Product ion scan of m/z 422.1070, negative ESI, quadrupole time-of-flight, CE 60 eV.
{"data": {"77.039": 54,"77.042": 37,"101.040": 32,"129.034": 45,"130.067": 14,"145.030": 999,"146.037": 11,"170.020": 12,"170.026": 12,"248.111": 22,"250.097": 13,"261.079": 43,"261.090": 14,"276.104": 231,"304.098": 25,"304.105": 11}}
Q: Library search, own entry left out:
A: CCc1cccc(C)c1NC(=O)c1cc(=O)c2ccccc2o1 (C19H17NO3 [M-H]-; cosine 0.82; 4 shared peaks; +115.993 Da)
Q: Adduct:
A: [M-H]-
Q: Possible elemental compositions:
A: C23H21NO5S (+0.5 ppm), C12H25F3N5O2PS2 (+0.8 ppm), C16H23F6NOS2 (+4.1 ppm), C15H20ClF2N5O5 (+5.1 ppm); 205 CHNOPSFCl formulas within 10 ppm
Q: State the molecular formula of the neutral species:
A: C23H21NO5S
Q: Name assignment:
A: 2-(1,1-dioxo-1lambda6-thiolan-3-yl)-1-(4-ethylphenyl)-1H,2H,3H,9H-chromeno[2,3-c]pyrrole-3,9-dione
Q: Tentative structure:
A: CCc1ccc(C2c3c(oc4ccccc4c3=O)C(=O)N2C2CCS(=O)(=O)C2)cc1
